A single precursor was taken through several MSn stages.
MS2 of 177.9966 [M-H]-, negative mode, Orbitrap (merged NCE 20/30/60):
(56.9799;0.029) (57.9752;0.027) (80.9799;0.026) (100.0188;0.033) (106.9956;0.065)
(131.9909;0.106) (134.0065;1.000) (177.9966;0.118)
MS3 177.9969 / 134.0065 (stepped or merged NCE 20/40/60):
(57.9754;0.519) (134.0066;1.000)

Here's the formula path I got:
C8H4NO2S-, minus CO2 gives C7H4NS-
Q: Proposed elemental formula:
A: C8H5NO2S
Q: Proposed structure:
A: O=C(O)c1ccc2cnsc2c1
